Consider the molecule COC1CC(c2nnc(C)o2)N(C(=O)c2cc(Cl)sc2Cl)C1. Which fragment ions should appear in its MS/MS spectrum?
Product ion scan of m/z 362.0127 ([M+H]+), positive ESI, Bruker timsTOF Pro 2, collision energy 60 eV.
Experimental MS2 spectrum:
106.9455 581
115.9491 45
150.9176 438
178.9124 999
Collision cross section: 177.0
